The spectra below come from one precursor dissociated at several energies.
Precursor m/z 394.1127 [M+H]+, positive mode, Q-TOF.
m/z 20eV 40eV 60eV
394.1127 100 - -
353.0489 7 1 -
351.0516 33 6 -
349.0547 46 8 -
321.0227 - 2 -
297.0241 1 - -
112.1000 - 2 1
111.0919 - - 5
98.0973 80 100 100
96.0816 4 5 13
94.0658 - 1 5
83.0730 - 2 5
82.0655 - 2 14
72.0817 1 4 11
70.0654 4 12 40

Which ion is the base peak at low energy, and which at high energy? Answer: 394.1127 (C16H26Cl2N3O2S+) and 98.0973 (C6H12N+), respectively.
Q: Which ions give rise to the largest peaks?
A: 349.0547 C14H19Cl2N2O2S+, 98.0973 C6H12N+, 96.0816 C6H10N+, 82.0655 C5H8N+, 72.0817 C4H10N+, 70.0654 C4H8N+
Q: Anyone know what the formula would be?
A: C16H25Cl2N3O2S
Q: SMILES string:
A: CN(C)CCN(C1CCN(C)CC1)S(=O)(=O)c1ccc(Cl)c(Cl)c1
Q: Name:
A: 3,4-dichloro-N-[2-(dimethylamino)ethyl]-N-(1-methylpiperidin-4-yl)benzene-1-sulfonamide
